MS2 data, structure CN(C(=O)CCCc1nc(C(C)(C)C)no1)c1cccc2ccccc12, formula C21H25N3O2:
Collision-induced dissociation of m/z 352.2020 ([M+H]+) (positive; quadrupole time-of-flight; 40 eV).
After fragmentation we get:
s (>30%): 226.123 184.076 158.097. m (5-30%): 143.074 139.051 156.082 111.056 254.118 212.108. w (<5%): 153.103 141.071 195.114 169.053 129.071.
Ion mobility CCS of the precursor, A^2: 189.1
